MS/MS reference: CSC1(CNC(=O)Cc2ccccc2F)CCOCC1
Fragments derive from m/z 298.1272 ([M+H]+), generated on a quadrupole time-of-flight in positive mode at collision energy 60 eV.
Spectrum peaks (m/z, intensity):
67.0418 20
67.0550 31 C5H7+
68.0512 26
77.0391 96 C6H5+
79.0546 133 C6H7+
80.0487 36
81.0704 23 C6H9+
83.0291 162
96.0788 29
97.0646 58 C6H9O+
109.0448 999 C7H6F+
115.0563 26
CCS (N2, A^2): 165.9
